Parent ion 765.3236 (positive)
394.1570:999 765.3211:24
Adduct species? [2M+Na]+. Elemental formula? C20H25N3O2S. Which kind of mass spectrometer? Bruker timsTOF Pro 2. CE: 20/40/60 eV combined. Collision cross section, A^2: 268.6.
